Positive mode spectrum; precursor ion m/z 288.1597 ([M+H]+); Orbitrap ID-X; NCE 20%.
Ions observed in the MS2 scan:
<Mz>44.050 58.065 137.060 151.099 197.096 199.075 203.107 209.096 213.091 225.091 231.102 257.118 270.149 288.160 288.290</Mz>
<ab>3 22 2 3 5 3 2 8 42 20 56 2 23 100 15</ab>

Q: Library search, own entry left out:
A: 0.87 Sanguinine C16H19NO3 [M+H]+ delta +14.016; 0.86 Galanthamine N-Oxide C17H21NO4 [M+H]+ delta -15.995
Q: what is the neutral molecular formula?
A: C17H21NO3
Q: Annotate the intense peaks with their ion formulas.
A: 270.149 C17H20NO2+; 231.102 C14H15O3+; 225.091 C15H13O2+; 213.091 C14H13O2+; 209.096 C15H13O+; 197.096 C14H13O+; 151.099 C9H13NO+; 58.065 C3H8N+
Q: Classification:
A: Galanthamine-type amaryllidaceae alkaloids
Q: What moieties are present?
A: alcohol, methoxy, tertiary amine, benzene ring
Q: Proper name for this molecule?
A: galanthamine
Q: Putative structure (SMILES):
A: COc1ccc2c3c1OC1CC(O)C=CC31CCN(C)C2
Q: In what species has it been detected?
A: Narcissus confusus, Lycoris sanguinea, Lycoris radiata, among others
